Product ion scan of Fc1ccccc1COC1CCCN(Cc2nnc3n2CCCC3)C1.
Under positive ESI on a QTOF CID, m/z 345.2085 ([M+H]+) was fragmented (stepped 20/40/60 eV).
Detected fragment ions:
98.097, 18 [C6H12N+]
109.046, 54 [C7H6F+]
222.130, 100 [C13H17FNO+]
345.209, 46 [C19H26FN4O+]
